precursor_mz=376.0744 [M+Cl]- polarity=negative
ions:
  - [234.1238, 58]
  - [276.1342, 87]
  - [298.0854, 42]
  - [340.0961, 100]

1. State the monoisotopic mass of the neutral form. 341.1045
2. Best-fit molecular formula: C14H19N3O5S
3. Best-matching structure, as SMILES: CC(=O)OC(C)(C)C(=O)Nc1ccc2c(c1)N(C)S(=O)(=O)N2C
4. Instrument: Orbitrap ID-X
5. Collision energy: NCE 20%
